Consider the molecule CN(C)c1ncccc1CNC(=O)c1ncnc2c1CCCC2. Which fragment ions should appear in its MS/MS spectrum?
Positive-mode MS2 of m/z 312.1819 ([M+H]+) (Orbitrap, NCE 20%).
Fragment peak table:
HIGH (> 30 %): 135.091 [C8H11N2+], 123.091 [C7H11N2+]. MID (5–30 %): 312.182 [C17H22N5O+], 280.156 [C16H18N5+], 190.097 [C10H12N3O+].
